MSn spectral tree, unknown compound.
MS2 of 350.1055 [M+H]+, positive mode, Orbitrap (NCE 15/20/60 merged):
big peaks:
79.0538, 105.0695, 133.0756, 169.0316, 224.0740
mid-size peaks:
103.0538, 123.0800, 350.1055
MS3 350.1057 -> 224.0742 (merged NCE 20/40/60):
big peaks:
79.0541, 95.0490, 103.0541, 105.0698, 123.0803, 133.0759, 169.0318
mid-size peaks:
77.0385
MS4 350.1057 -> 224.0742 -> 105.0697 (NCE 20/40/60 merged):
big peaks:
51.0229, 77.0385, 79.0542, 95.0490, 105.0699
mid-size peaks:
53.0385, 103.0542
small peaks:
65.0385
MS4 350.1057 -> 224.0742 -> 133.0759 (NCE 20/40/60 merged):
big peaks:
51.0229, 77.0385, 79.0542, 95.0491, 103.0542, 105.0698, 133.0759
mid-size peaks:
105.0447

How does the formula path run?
C17H20NO5S+ -(C6H6O3)-> C11H14NO2S+ -(C3H5NO2S)-> C8H9+
- Deduce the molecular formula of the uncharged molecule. C17H19NO5S
- Structure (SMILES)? CCc1ccc(S(=O)(=O)N2CC(Oc3cc(C)oc(=O)c3)C2)cc1
